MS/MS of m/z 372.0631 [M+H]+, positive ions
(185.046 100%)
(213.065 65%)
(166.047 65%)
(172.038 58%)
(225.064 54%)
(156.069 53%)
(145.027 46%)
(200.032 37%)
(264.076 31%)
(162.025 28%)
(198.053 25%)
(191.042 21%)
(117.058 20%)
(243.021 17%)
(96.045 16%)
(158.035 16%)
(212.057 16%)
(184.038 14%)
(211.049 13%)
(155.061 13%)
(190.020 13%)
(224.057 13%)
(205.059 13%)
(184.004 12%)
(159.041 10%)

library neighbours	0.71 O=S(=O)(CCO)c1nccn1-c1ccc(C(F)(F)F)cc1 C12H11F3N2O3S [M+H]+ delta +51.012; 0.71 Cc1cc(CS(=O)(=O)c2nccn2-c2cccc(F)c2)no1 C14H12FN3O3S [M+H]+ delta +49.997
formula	C15H12F3N3O3S
fragments	145.027 C7H4F3+
rdbe	10
smiles	Cc1cc(CS(=O)(=O)c2nccn2-c2ccc(C(F)(F)F)cc2)no1
instrument	Bruker timsTOF Pro 2
collision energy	60 eV
ccs	177.0
